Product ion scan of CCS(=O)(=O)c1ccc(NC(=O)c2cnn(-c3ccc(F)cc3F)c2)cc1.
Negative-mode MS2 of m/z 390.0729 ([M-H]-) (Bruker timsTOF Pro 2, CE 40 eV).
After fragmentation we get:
# Dominant [over 30%]
159.037, 184.044, 155.005
# Intermediate [5 to 30%]
179.043 [C9H5F2N2-], 297.072, 128.032, 107.038
# Minor [up to 5%]
139.030 [C9H3N2-], 91.044
CCS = 195.8
